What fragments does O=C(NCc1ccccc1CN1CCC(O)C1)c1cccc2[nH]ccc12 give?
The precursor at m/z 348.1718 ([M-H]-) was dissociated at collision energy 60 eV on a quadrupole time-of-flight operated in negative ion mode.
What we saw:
115.042:100 [C8H5N-]
116.050:31 [C8H6N-]
114.034:6 [C8H4N-]
159.056:4 [C9H7N2O-]
141.046:4 [C9H5N2-]
